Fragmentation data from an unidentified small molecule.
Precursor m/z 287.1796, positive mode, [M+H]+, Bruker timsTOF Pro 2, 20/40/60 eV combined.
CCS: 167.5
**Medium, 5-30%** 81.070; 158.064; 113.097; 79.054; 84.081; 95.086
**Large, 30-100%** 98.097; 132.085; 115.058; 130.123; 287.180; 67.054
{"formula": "C14H26N2O2S", "smiles": "COCCC1(CNC(=O)NC2CCCC2SC)CC1"}
